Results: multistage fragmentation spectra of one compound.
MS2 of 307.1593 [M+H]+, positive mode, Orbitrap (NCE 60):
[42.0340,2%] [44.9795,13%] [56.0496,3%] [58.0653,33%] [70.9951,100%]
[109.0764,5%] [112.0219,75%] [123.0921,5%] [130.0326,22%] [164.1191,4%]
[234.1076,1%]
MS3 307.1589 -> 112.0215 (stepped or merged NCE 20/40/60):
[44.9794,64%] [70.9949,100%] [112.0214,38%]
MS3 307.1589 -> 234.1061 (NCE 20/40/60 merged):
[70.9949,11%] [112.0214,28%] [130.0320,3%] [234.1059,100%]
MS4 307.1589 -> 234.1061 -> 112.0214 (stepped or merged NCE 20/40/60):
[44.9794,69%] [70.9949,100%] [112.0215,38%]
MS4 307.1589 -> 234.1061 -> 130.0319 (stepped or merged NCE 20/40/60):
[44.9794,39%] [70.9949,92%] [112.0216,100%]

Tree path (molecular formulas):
C15H23N4OS+ -(C10H17N3O)-> C5H6NS+
C15H23N4OS+ -(C3H7NO)-> C12H16N3S+ -(C7H10N2)-> C5H6NS+
1. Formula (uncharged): C15H22N4OS
2. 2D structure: Cc1nc(Cn2nc(C)c(C3COCCN3C)c2C)cs1
